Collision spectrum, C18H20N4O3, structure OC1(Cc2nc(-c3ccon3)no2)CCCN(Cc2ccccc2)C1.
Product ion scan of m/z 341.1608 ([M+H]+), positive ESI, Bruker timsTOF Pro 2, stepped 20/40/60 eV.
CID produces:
mz RA Ion
341.1617 66 C18H21N4O3+
323.1513 10 C18H19N4O2+
229.1344 3
190.1231 6 C12H16NO+
186.1282 6 C13H16N+
172.1125 3 C12H14N+
91.0548 100 C7H7+
